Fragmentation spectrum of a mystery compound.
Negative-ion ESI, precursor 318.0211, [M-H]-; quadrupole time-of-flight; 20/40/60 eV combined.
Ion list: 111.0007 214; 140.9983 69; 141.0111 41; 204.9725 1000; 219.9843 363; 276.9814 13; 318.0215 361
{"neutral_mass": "319.0281", "formula": "C12H14ClNO5S", "groups": "carboxylic acid, methoxy, sulfonamide, benzene ring, aryl chloride", "name": "2-(3-chloro-4-methoxybenzenesulfonamido)pent-4-enoic acid", "smiles": "C=CCC(NS(=O)(=O)c1ccc(OC)c(Cl)c1)C(=O)O"}
